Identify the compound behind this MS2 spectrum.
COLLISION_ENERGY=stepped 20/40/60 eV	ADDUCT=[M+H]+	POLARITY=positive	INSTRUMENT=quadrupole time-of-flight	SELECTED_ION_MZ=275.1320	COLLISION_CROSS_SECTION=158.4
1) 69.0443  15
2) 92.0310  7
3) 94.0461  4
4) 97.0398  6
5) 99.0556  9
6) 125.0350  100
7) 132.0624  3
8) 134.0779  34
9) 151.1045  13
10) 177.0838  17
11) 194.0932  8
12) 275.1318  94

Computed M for [M+H]+: 275.1320 - 1.0073 = 274.1247
For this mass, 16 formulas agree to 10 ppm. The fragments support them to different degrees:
C12H20FN2O2P +0.3 ppm, 67%
C8H17F3N4O3 -2.0 ppm, 27%
C11H16F2N4O2 +2.2 ppm, 93%
C6H17ClF2N8 +5.3 ppm, 27%
Anyone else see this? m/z 134.0779 fits C6H10F2N+ from C11H16F2N4O2 but nothing from C12H20FN2O2P.
Given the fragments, C11H16F2N4O2 is the most plausible formula (+2.2 ppm; RDBE 5).
Identify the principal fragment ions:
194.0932 C9H12N3O2+, loss of C2H5F2N
177.0838 C7H11F2N2O+, loss of C4H6N2O
151.1045 C6H13F2N2+, loss of C5H4N2O2
134.0779 C6H10F2N+, loss of C5H7N3O2
125.0350 C5H5N2O2+, loss of C6H12F2N2
99.0556 C4H7N2O+, loss of C7H10F2N2O
97.0398 C4H5N2O+, loss of C7H12F2N2O
92.0310 C3H4F2N+, loss of C8H13N3O2
69.0443 C3H5N2+, loss of C8H12F2N2O2
Putative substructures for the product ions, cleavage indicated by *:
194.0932 *CCC(C*)NC(=O)c1cn(C)c(=O)[nH]1
177.0838 *C(=O)NC1CCN(CC(F)F)C1
151.1045 *NC1CCN(CC(F)F)C1
134.0779 *C1CCN(CC(F)F)C1
The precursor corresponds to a C11H16F2N4O2 species with structure Cn1cc(C(=O)NC2CCN(CC(F)F)C2)[nH]c1=O.
